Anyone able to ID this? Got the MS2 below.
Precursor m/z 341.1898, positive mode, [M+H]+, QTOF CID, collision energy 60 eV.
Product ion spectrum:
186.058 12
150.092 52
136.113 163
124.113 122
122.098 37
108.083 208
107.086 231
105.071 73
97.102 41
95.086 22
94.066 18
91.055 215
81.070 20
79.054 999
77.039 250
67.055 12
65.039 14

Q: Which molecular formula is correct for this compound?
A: C17H28N2O3S
Q: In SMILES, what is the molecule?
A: CC1CCC(NS(=O)(=O)CC(=O)NC2C3C4CCC(C4)C23)CC1
Q: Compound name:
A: 2-[(4-methylcyclohexyl)sulfamoyl]-N-{tricyclo[3.2.1.0,2,4]octan-3-yl}acetamide
